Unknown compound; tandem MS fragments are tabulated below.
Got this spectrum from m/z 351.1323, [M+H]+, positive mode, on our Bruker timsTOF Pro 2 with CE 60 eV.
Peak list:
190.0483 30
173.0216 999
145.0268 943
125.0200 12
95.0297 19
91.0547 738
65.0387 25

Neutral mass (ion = [M+H]+): 351.1323 - 1.0073 = 350.1250 Da.
Taking C18H17F3N2O2 from the 90 candidates at 10 ppm (+2.3 ppm error, RDBE 10).
MS2 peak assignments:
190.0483 C8H7F3NO+, loss of C10H11NO
173.0216 C8H4F3O+, loss of C10H14N2O
145.0268 C7H4F3+, loss of C11H14N2O2
91.0547 C7H7+, loss of C11H11F3N2O2; benzyl/tropylium
Annotation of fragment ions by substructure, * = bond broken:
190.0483 *NC(=O)c1cccc(C(F)(F)F)c1
173.0216 *C(=O)c1cccc(C(F)(F)F)c1
145.0268 *c1cccc(C(F)(F)F)c1
91.0547 *Cc1ccccc1
Final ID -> O=C(CCNC(=O)c1cccc(C(F)(F)F)c1)NCc1ccccc1 | C18H17F3N2O2
